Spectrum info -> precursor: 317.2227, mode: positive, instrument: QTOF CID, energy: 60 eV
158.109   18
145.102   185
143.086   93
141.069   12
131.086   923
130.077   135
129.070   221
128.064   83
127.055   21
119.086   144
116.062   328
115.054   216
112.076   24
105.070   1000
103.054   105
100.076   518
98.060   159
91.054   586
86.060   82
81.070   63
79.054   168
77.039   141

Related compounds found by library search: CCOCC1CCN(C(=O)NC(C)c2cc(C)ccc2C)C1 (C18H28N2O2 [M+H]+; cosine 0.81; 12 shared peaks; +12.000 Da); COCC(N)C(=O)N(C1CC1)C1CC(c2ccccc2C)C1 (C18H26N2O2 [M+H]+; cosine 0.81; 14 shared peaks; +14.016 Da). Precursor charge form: [M+H]+. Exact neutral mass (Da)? 316.2151. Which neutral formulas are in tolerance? C19H28N2O2 (+1.1 ppm), C16H29FN2O3 (-2.5 ppm), C14H29ClN6 (+3.8 ppm); 12 CHNOPSFCl formulas within 10 ppm. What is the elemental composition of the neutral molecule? C19H28N2O2. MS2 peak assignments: 131.086 C10H11+; 116.062 C9H8+; 105.070 C8H9+; 100.076 C5H10NO+; 91.054 C7H7+. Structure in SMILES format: CCC1C(c2ccc(C)cc2)CCN1C(=O)CCCC(=O)NC.
